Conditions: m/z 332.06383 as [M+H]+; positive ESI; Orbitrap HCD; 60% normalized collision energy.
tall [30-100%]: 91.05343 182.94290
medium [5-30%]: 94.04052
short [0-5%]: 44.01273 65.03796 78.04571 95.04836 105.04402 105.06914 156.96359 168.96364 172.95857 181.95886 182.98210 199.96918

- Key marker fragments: 91.05343 = benzyl/tropylium
- Give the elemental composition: C17H18BrNO
- What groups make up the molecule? amide, benzene ring, aryl bromide
- SMILES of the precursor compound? O=C(NCCCCc1ccccc1)c1cccc(Br)c1
